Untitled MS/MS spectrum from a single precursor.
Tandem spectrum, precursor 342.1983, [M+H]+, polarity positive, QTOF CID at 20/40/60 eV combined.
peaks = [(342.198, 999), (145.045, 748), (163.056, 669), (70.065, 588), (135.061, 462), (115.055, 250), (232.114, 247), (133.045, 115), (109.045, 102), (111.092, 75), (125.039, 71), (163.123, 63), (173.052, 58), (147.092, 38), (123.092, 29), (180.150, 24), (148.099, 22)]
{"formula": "C20H24FN3O", "smiles": "c1(C2CC2C(=O)N2CCCC2c2c(C)nn(C)c2C)ccc(F)cc1"}
